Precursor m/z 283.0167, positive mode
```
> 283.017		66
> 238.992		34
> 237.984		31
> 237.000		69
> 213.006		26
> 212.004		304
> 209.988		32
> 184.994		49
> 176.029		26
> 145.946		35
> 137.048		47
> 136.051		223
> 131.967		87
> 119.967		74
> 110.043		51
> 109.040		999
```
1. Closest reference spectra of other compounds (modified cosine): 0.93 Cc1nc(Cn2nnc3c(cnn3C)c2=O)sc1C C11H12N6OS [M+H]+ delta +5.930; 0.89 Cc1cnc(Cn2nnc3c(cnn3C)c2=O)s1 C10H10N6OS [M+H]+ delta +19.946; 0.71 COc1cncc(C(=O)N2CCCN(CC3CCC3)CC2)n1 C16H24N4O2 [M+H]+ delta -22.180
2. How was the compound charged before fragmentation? [M+H]+
3. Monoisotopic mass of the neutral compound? 282.0091
4. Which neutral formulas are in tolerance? C9H7ClN6OS (+1.3 ppm), C9H9F3N2OS2 (-5.0 ppm), C13H11ClO3S (-8.2 ppm), C8H4FN6O3P (+9.8 ppm); 59 CHNOPSFCl formulas within 10 ppm
5. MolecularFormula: C9H7ClN6OS
6. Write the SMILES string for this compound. C(c1ncc(Cl)s1)n1nnc2c(cnn2C)c1=O
7. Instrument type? Bruker timsTOF Pro 2
8. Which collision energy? 20 eV
